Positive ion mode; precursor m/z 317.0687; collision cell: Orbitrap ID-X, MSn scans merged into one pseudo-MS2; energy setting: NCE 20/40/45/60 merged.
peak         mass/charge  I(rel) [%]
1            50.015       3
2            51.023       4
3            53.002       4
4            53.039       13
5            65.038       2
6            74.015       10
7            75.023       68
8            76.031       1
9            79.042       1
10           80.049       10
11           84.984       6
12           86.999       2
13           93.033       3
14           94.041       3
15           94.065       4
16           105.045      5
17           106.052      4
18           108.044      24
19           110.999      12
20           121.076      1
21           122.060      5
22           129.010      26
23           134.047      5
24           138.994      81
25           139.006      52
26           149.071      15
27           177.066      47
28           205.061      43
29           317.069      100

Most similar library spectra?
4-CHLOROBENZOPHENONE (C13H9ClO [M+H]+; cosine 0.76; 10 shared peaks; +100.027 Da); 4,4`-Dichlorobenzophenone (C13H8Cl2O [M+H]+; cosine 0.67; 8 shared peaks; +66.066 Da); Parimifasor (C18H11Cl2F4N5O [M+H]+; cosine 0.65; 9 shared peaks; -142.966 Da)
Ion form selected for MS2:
[M+H]+
Which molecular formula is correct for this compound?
C16H13ClN2O3
Can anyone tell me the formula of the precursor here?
C16H14ClN2O3+
Please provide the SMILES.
c1(N)c(C(=O)c2ccc(Cl)cc2)oc2nc(OC)cc(C)c12
